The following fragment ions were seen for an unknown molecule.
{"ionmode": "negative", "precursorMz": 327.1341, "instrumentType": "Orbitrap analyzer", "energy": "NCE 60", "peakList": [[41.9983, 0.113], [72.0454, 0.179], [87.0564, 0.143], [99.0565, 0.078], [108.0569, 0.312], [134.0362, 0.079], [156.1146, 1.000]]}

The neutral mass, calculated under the [M+Cl]- assumption, is 327.1341 - 34.9694 = 292.1647 Da.
We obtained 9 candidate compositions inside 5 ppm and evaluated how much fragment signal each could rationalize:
C13H20N6O2 -0.3 ppm, 100%
C13H28N2OS2 +1.3 ppm, 27%
C10H21FN6O3 -4.2 ppm, 79%
C12H24N2O6 +4.3 ppm, 27%
C13H20N6O2 was retained as the molecular formula: -0.3 ppm, RDBE 7, best fragment agreement.
The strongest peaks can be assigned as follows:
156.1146 C7H14N3O-, loss of C6H6ClN3O
134.0362 C6H4N3O-, loss of C7H16ClN3O
108.0569 C5H6N3-, loss of C8H14ClN3O2
99.0565 C4H7N2O-, loss of C9H13ClN4O
87.0564 C3H7N2O-, loss of C10H13ClN4O
72.0454 C3H6NO-, loss of C10H14ClN5O
41.9983 CNO-, loss of C12H20ClN5O; cyanate
Matched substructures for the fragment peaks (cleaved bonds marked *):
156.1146 *N1CCN(CC(=O)NC)CC1
134.0362 *C(=O)Nc1ccnnc1C
108.0569 *Nc1ccnnc1C
87.0564 *N(*)CC(=O)NC
Taken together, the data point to CNC(=O)CN1CCN(C(=O)Nc2ccnnc2C)CC1 (C13H20N6O2).
